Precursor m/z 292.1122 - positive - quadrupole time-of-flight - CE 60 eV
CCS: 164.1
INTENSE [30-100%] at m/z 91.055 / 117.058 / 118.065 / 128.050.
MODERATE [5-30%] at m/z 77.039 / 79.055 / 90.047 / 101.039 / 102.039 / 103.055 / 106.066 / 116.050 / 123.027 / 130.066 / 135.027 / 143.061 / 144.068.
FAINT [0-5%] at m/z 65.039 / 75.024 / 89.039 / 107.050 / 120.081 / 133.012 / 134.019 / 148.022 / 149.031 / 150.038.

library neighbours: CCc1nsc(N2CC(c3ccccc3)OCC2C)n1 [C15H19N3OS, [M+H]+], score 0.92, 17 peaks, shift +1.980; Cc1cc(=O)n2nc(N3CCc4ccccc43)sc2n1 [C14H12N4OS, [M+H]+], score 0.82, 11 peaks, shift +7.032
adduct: [M+H]+
formula: C14H17N3O2S
diagnostic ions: 91.055 = benzyl/tropylium; 77.039 = phenyl
smiles: CC(C)c1nsc(NC(Cc2ccccc2)C(=O)O)n1
